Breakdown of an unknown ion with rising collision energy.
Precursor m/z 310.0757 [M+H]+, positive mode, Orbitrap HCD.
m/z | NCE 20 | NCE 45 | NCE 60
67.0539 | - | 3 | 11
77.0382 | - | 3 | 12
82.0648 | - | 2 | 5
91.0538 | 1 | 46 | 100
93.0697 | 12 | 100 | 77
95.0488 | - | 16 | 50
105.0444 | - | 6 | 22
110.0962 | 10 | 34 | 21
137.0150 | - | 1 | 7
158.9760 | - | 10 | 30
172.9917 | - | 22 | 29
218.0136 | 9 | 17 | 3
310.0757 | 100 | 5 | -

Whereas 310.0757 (C16H18Cl2NO+) is the most intense fragment under gentle conditions, 91.0538 (C7H7+) prevails under harsh ones.
Fragments	218.0136 C9H10Cl2NO+, 172.9917 C8H7Cl2+, 158.9760 C7H5Cl2+, 110.0962 C7H12N+, 95.0488 C6H7O+, 93.0697 C7H9+, 91.0538 C7H7+, 77.0382 C6H5+
Formula	C16H17Cl2NO
Smiles	O=C(CCc1ccc(Cl)cc1Cl)N1C2C=CCC1CC2
